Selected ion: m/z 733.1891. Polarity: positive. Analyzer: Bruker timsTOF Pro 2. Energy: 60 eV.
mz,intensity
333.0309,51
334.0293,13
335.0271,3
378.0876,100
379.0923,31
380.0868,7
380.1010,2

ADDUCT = [2M+Na]+
NEUTRAL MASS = 355.0991
FORMULA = C18H17N3O3S
